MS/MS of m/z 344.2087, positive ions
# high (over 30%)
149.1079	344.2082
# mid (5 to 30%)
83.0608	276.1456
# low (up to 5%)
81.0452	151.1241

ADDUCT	[M+H]+
FORMULA	C18H25N5O2
PRECURSOR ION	C18H26N5O2+
GROUPS	tertiary amine; pyrrolidine; pyrazole
SMILES	Cc1nnc(C23COCC2CN(Cc2ccnn2C2CCCC2)C3)o1
INSTRUMENT	Bruker timsTOF Pro 2
COLLISION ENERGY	20 eV
CCS	184.0
